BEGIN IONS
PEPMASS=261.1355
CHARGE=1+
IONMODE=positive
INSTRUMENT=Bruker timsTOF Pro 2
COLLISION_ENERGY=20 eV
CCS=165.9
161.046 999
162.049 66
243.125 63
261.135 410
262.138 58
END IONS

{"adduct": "[M+H]+", "candidate_formulas": "C13H16N4O2 (+3.5 ppm), C12H21ClN2O2 (-3.6 ppm), C12H20O6 (+8.6 ppm); 12 CHNOPSFCl formulas within 10 ppm", "formula": "C13H16N4O2", "smiles": "CC(O)(C(=O)Nc1ccc2nncn2c1)C1CCC1", "name": "2-cyclobutyl-2-hydroxy-N-{[1,2,4]triazolo[4,3-a]pyridin-6-yl}propanamide"}
